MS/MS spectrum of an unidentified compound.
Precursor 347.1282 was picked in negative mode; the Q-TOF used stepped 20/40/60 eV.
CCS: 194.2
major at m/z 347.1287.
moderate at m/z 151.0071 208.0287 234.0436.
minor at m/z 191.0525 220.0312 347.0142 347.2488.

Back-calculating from [M-H]-, 347.1282 + 1.0073 yields a neutral mass of 348.1355 Da.
Elemental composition C17H21ClN4O2 (+0.5 ppm, RDBE 9), picked from 82 formulas within 10 ppm.
Explaining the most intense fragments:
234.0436 C11H9ClN3O-, loss of C6H11NO
208.0287 C9H7ClN3O-, loss of C8H13NO
151.0071 C7H4ClN2-, loss of C10H16N2O2
Here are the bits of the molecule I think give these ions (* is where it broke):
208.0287 *N(*)CC(=O)Nc1ccc(C#N)c(Cl)c1
151.0071 *Nc1ccc(C#N)c(Cl)c1
Record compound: 1-{[(3-chloro-4-cyanophenyl)carbamoyl]methyl}-N,N-dimethylpiperidine-3-carboxamide [C17H21ClN4O2] CN(C)C(=O)C1CCCN(CC(=O)Nc2ccc(C#N)c(Cl)c2)C1
